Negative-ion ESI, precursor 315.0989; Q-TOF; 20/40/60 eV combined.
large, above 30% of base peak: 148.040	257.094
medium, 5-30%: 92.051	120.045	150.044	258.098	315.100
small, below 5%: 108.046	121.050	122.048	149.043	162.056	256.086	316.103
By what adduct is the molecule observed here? [M-H]-
Neutral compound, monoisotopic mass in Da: 316.1059
Assign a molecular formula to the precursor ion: C16H15N2O5-
Annotate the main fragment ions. 257.094 C14H13N2O3-, 256.086 C14H12N2O3-, 150.044 C7H6N2O2-, 148.040 C8H6NO2-, 120.045 C7H6NO-, 92.051 C6H6N-
m/z 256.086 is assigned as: C14H12N2O3-
The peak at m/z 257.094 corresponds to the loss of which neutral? C2H2O2
Give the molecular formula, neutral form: C16H16N2O5
Rings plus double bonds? 10
Which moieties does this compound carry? carboxylic acid; amide; benzene ring
Name: 2-[4-(3-cyclopropyl-1,2-oxazole-5-amido)-3-methylphenoxy]acetic acid
Structure, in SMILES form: Cc1cc(OCC(=O)O)ccc1NC(=O)c1cc(C2CC2)no1
